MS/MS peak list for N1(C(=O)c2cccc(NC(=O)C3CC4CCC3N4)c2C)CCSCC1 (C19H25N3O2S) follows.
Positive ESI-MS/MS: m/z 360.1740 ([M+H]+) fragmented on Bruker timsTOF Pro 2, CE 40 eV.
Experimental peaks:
68.050 → 5 (C4H6N+)
79.054 → 3 (C6H7+)
80.050 → 48 (C5H6N+)
81.070 → 24 (C6H9+)
96.081 → 7 (C6H10N+)
106.066 → 3 (C7H8N+)
124.077 → 100 (C7H10NO+)
134.061 → 17 (C8H8NO+)
211.087 → 4 (C13H11N2O+)
239.118 → 9 (C15H15N2O+)
240.117 → 2
257.129 → 4 (C15H17N2O2+)
CCS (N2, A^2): 194.0
